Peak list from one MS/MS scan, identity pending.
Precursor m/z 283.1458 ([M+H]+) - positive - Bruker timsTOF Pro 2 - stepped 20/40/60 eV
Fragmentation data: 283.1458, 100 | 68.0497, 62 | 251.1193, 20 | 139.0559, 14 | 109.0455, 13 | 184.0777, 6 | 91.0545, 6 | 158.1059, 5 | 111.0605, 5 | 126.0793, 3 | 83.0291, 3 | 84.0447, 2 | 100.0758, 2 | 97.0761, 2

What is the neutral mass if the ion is [M+H]+? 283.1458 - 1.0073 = 282.1385 Da.
Q: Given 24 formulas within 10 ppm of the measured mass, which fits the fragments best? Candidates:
C14H19FN2O3 +2.0 ppm, 100%
C8H20FN6O2P +5.6 ppm, 77%
C7H16F2N8O2 +7.4 ppm, 87%
Selected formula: C14H19FN2O3 (error +2.0 ppm, RDBE 6).
Sub-formulas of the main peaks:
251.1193 C13H16FN2O2+, loss of methanol (CH4O)
184.0777 C9H11FNO2+, loss of C5H9NO
158.1059 C7H14N2O2+, loss of C7H6FO
139.0559 C8H8FO+, loss of C6H12N2O2
126.0793 C6H10N2O+, loss of C8H10FO2
111.0605 C7H8F+, loss of C7H12N2O3
109.0455 C7H6F+, loss of C7H14N2O3; fluorobenzyl
91.0545 C7H7+, loss of C7H13FN2O3
68.0497 C4H6N+, loss of C10H14FNO3
What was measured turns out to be C1(OC)CNCC1NC(=O)COc1cc(C)ccc1F, i.e. C14H19FN2O3.
